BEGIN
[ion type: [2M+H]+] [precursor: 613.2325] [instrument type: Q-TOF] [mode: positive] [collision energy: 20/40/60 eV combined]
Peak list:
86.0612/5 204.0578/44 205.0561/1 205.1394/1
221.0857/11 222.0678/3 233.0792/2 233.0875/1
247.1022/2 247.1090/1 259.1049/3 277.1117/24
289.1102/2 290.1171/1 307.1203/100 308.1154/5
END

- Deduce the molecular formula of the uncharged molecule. C14H15FN4O3
- Exercise: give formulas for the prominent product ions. 307.1203 C14H16FN4O3+; 86.0612 C4H8NO+
- Write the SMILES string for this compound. Cc1nc(C(=O)NCC2COCO2)nn1-c1ccc(F)cc1
- Assigned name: N-[(1,3-dioxolan-4-yl)methyl]-1-(4-fluorophenyl)-5-methyl-1H-1,2,4-triazole-3-carboxamide
